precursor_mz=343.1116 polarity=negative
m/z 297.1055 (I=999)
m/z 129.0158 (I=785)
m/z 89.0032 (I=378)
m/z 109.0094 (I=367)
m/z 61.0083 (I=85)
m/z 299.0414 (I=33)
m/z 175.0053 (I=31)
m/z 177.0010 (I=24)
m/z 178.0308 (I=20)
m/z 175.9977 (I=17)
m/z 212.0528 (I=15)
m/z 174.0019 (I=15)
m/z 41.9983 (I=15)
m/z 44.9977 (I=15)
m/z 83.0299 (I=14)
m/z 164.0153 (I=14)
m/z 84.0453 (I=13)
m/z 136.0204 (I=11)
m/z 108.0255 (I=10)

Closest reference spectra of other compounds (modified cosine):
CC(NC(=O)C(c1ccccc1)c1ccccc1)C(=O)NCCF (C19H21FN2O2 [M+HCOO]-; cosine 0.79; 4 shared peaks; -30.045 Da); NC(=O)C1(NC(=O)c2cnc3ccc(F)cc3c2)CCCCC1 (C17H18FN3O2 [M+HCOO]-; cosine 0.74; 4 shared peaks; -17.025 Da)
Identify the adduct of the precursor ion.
[M+HCOO]-
Best-fit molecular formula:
C14H16F2N2O3
What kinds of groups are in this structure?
amide; lactam; phenol; benzene ring; aryl fluoride
Best-matching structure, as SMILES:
CC(CN1CCCC1=O)NC(=O)c1c(F)ccc(O)c1F
Which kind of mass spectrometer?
Orbitrap ID-X, MSn scans merged into one pseudo-MS2
CE:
NCE 15/20/40/60 merged
